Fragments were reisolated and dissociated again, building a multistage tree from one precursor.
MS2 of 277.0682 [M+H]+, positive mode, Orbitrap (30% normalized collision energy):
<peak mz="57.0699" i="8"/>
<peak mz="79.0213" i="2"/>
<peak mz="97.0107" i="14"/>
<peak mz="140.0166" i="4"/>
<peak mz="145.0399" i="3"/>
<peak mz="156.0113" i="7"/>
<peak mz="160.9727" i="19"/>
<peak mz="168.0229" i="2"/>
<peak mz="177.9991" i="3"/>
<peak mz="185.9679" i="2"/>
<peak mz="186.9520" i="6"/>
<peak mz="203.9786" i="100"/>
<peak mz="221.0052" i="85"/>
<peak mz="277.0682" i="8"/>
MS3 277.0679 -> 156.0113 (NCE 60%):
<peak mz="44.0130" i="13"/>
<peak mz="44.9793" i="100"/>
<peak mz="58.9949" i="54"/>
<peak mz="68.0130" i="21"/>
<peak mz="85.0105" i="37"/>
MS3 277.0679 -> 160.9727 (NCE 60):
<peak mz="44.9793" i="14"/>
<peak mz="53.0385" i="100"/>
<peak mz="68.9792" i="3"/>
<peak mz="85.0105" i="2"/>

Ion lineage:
C10H17N2O3S2+ -(C5H12N2O)-> C5H5O2S2+
Question: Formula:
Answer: C10H16N2O3S2
Question: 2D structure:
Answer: CCC(C)NC(=O)c1cc(S(N)(=O)=O)c(C)s1
